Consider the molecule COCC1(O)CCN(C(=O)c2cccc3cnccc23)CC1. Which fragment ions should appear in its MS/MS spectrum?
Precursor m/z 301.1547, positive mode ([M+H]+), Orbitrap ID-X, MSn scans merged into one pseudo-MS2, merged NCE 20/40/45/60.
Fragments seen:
51.0229:7 53.0386:2 77.0385:5 94.0650:3 95.0491:29 102.0463:3 103.0541:31 105.0446:5 126.0913:2 128.0494:3 129.0572:5 130.0650:57 146.0600:3 156.0443:7 158.0600:100 301.1548:46
